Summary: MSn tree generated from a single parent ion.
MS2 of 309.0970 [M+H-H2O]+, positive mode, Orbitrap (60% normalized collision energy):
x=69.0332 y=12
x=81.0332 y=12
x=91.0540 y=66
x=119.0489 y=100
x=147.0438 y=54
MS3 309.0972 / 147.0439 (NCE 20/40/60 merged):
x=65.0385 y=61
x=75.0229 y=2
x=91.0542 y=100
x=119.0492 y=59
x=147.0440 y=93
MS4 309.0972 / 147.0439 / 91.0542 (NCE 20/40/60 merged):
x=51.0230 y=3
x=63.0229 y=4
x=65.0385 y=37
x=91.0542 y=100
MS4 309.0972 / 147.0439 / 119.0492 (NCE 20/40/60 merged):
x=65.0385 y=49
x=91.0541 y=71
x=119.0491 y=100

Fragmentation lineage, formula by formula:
C15H17O7+, minus C6H10O5 gives C9H7O2+, minus C2O2 gives C7H7+
C15H17O7+, minus C6H10O5 gives C9H7O2+, minus CO gives C8H7O+
1. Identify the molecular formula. C15H18O8
2. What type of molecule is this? Cinnamic acids and derivatives / Hydroxycinnamic acids and derivatives
3. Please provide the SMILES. O=C(C=Cc1ccccc1O)OC1OC(CO)C(O)C(O)C1O
4. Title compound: beta-D-Glucopyranose, 1-O-[(2E)-3-(2-hydroxyphenyl)-1-oxo-2-propen-1-yl]-
